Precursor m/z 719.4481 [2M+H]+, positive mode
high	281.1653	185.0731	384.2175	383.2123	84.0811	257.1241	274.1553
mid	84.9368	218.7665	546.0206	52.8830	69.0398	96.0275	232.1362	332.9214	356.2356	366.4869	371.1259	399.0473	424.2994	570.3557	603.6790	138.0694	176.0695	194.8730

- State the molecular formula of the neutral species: C20H29N3O3
- Diagnostic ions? 84.0811 = tetrahydropyridinium (piperidine type)
- Predicted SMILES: c1ccc(CCNC(=O)N2CCC(OC3CCCC3)CC2)cc1C(N)=O
- State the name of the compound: N-[2-(3-carbamoylphenyl)ethyl]-4-(cyclopentyloxy)piperidine-1-carboxamide
- Instrument: Bruker timsTOF Pro 2
- Collision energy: 60 eV
- Collision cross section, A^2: 267.3
